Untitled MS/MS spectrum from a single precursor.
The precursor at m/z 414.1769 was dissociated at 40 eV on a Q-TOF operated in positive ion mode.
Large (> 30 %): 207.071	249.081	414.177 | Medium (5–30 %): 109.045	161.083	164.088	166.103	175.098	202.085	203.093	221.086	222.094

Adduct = [M+H]+
Neutral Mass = 413.1686
Precursor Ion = C21H25FN5OS+
Diagnostic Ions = 109.045 = fluorobenzyl
Formula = C21H24FN5OS
Rdbe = 12
Groups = amide; thioether; benzene ring; pyrimidine; aryl fluoride
Smiles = CSc1nc2nc(C)c(CCC(=O)N(Cc3ccccc3F)C3CC3)c(C)n2n1
